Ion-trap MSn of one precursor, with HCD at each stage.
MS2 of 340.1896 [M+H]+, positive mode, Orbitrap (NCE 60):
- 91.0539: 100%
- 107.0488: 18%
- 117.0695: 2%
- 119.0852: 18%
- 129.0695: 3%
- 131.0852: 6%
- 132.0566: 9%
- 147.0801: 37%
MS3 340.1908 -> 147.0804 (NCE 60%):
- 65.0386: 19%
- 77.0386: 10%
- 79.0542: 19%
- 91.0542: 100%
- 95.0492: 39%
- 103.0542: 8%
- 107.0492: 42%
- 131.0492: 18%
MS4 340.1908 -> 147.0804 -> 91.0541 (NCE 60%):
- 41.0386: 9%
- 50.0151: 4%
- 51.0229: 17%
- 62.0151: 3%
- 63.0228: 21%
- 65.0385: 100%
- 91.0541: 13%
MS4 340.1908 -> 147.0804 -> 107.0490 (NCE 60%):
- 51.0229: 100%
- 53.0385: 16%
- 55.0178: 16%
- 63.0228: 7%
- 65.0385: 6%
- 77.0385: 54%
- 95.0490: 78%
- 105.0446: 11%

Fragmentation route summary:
C21H26NO3+ -(C11H15NO2)-> C10H11O+ -(C3H4O)-> C7H7+
C21H26NO3+ -(C11H15NO2)-> C10H11O+ -(C3H4)-> C7H7O+
- Which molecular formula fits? C21H25NO3
- Suggested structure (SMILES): CC(O)(CCc1ccccc1)C(=O)NC1CCCOc2ccccc21
